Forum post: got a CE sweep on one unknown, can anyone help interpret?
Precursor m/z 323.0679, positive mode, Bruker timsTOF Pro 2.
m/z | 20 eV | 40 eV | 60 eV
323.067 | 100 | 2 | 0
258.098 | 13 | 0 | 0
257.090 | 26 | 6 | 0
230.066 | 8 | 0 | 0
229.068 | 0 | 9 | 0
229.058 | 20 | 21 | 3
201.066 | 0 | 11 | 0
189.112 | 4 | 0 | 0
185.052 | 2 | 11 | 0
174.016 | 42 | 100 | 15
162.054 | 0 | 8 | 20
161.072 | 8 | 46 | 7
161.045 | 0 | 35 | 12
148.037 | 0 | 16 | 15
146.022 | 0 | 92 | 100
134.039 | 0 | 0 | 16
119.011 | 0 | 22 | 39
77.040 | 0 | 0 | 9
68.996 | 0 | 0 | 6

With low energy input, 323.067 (C12H14F3N2O3S+) is the prominent product ion; with high energy input, 146.022 (C6H3F3N+) is.
{"adduct": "[M+H]+", "fragments": "258.098 C12H13F3N2O+; 257.090 C12H12F3N2O+; 229.058 C10H8F3N2O+; 185.052 C8H7F2N2O+; 174.016 C7H3F3NO+; 148.037 C6H5F3N+; 146.022 C6H3F3N+", "formula": "C12H13F3N2O3S", "smiles": "CN(C(=O)c1ccncc1C(F)(F)F)C1CCS(=O)(=O)C1"}
